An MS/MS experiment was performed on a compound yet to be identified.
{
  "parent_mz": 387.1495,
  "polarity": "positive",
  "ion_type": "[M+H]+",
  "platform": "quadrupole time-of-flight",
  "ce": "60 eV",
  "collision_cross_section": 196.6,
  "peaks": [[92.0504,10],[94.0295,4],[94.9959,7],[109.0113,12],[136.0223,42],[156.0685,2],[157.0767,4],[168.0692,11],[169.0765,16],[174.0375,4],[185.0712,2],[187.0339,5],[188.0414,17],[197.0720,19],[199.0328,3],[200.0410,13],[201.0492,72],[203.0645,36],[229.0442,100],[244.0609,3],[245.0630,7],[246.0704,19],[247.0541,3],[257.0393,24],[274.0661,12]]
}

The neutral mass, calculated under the [M+H]+ assumption, is 387.1495 - 1.0073 = 386.1422 Da.
123 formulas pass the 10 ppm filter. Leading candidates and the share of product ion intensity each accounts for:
C14H17F3N8O2 -1.1 ppm, 90%
C10H24FN8O3PS +2.2 ppm, 99%
C19H22N4O3S +2.5 ppm, 100%
Tied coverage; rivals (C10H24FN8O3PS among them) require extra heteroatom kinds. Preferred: C19H22N4O3S, +2.5 ppm, RDBE 11.
Assign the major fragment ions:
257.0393 C13H9N2O2S+, loss of C6H14N2O
246.0704 C12H12N3OS+, loss of C7H11NO2
229.0442 C12H9N2OS+, loss of C7H14N2O2
203.0645 C11H11N2S+, loss of C8H12N2O3
201.0492 C11H9N2S+, loss of C8H14N2O3
Correct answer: Cc1nc(-c2ccco2)nc2sc(C(=O)NCCNC(=O)C(C)C)c(C)c12 with formula C19H22N4O3S
